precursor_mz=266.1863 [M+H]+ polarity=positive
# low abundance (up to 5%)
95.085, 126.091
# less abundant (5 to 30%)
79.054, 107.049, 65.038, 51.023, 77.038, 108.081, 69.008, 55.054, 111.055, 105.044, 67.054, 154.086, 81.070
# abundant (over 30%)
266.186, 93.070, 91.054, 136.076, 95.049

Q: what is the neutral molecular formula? C14H23N3O2. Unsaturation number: 5. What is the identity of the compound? 2-ethoxy-6-[3-(propan-2-yl)-1,2,4-oxadiazol-5-yl]-6-azaspiro[3.4]octane. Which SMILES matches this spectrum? CCOC1CC2(CCN(c3nc(C(C)C)no3)C2)C1. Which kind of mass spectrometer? Orbitrap ID-X, MSn scans merged into one pseudo-MS2. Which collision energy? merged NCE 20/30/40/60.
